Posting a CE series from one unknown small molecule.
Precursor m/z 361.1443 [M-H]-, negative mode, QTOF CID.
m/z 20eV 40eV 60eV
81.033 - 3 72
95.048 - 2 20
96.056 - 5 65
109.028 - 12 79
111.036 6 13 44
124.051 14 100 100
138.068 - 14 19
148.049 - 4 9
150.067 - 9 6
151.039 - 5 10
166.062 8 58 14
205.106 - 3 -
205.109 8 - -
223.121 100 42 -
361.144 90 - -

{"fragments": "166.062 C7H8N3O2-, 138.068 C6H8N3O-, 124.051 C5H6N3O-, 111.036 C5H4FN2-, 109.028 C6H5O2-, 96.056 C4H6N3-, 81.033 C5H5O-", "formula": "C16H19FN6O3", "smiles": "Cn1ccnc(NCC2CN(C(=O)Nc3ccncc3F)CCO2)c1=O"}
